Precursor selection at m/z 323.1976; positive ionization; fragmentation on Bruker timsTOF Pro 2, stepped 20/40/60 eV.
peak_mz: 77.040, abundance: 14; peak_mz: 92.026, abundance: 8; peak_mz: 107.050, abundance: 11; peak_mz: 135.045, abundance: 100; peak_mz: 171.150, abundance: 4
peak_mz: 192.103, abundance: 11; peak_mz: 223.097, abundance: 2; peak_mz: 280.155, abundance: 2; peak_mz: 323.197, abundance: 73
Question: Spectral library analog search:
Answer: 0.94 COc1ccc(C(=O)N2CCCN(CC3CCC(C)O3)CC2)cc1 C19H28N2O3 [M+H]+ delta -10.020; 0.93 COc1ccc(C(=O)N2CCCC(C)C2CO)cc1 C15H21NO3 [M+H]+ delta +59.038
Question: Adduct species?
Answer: [M+H]+
Question: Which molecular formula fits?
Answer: C17H26N2O4
Question: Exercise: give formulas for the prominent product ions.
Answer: 192.103 C11H14NO2+; 135.045 C8H7O2+; 107.050 C7H7O+; 92.026 C6H4O+; 77.040 C6H5+
Question: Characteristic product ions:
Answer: 135.045 = methylenedioxybenzyl or methoxybenzoyl, 77.040 = phenyl
Question: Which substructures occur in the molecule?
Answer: amide, alcohol, methoxy, tertiary amine, benzene ring
Question: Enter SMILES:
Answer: C(O)(COC)CN1CCCN(C(=O)c2ccc(OC)cc2)CC1
